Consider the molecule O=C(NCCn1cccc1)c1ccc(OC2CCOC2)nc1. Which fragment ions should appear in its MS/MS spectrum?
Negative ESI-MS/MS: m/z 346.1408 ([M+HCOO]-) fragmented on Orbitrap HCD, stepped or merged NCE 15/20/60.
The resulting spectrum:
41.9980:3[CNO-] 44.9977:39 66.0343:46[C4H4N-] 68.0248:3 76.0186:4[C5H2N-] 94.0292:8[C5H4NO-] 300.1353:100[C16H18N3O3-]
